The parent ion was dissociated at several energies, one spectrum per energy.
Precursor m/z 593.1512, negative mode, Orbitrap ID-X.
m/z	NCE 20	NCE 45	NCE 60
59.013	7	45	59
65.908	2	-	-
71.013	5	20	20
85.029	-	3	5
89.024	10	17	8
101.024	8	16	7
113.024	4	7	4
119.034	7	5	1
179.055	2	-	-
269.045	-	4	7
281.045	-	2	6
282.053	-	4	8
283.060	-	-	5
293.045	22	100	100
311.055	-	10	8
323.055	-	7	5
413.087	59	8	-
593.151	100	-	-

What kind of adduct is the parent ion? [M-H]-. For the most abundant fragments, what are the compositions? 413.087 C21H17O9-; 293.045 C17H9O5-; 101.024 C4H5O3-; 89.024 C3H5O3-; 71.013 C3H3O2-; 59.013 C2H3O2-. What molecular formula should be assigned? C27H30O15. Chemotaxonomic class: Phenylpropanoids and polyketides / Flavonoids. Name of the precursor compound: Meloside A. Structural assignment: O=c1cc(-c2ccc(O)cc2)oc2cc(O)c(C3OC(CO)C(O)C(O)C3OC3OC(CO)C(O)C(O)C3O)c(O)c12. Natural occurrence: Cucumis sativus, Cucumis melo.
